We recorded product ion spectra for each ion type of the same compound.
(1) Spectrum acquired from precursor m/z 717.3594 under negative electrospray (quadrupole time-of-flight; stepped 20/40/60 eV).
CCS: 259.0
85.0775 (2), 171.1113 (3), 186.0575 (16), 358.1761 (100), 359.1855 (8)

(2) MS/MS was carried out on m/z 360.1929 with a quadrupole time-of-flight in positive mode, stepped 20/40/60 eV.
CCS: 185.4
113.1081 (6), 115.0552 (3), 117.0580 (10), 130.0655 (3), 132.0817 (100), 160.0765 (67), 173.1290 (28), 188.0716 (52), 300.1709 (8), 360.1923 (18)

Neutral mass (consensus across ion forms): 359.1833 from 717.3594 as [2M-H]-; 359.1856 from 360.1929 as [M+H]+
Formula: C19H25N3O4
Fragments: from the [M+H]+ precursor, 188.0716 C11H10NO2+, 173.1290 C8H17N2O2+, 160.0765 C10H10NO+, 132.0817 C9H10N+, 117.0580 C8H7N+
Smiles: CC(CC(=O)O)N1CCN(C(=O)CN2C(=O)CCc3ccccc32)CC1
